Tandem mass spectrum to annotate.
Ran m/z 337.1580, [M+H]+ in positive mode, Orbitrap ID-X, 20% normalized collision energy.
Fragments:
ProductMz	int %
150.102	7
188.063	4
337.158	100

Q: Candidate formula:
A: C15H18F2N6O
Q: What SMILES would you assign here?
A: Cc1cc(C)nc(N2CCN(c3nc(C(F)F)cc(=O)[nH]3)CC2)n1
